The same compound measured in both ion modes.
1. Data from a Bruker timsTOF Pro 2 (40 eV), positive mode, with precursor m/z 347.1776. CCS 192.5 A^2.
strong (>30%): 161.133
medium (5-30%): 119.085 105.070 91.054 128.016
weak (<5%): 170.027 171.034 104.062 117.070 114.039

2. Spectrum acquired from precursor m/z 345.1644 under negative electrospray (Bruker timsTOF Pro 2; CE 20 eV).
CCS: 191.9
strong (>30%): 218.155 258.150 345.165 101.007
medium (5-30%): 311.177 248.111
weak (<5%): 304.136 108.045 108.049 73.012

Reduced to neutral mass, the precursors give 346.1703 from 347.1776 as [M+H]+, 346.1717 from 345.1644 as [M-H]-.
Q: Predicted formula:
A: C19H26N2O2S
Q: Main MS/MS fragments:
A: from the [M+H]+ precursor, 161.133 C12H17+; 128.016 C5H6NOS+; 119.085 C9H11+; 105.070 C8H9+; 91.054 C7H7+
Q: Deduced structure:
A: Cc1cc(CSCC(=O)NC(C)c2ccc(CC(C)C)cc2)on1
